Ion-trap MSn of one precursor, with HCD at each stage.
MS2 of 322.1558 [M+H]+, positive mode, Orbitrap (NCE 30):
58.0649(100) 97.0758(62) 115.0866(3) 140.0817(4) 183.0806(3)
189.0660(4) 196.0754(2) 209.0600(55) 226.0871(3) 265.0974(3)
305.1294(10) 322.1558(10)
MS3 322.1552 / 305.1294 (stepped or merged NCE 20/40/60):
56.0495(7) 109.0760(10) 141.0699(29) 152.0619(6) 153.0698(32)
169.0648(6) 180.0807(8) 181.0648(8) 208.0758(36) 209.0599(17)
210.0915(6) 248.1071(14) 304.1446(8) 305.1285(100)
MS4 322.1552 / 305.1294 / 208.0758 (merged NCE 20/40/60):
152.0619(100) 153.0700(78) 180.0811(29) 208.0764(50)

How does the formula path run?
C19H20N3O2+, minus H3N gives C19H17N2O2+
Which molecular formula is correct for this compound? C19H19N3O2. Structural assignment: CNC(C)Cc1noc(-c2oc3c(ccc4ccccc43)c2C)n1.
